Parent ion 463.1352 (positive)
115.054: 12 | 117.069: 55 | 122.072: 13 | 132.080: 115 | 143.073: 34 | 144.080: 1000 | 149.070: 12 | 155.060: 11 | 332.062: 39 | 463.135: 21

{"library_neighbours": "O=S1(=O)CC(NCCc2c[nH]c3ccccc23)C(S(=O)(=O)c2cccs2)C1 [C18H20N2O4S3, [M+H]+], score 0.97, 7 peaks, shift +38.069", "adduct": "[M+H]+", "neutral_mass": "462.1283", "formula": "C22H26N2O5S2", "fragments": "332.062 C13H18NO5S2+, 144.080 C10H10N+, 143.073 C10H9N+, 132.080 C9H10N+", "rdbe": "11", "smiles": "COc1ccc(S(=O)(=O)C2CS(=O)(=O)CC2NCCc2c[nH]c3ccccc23)cc1C", "instrument": "Orbitrap ID-X", "collision_energy": "merged NCE 20/30/60"}
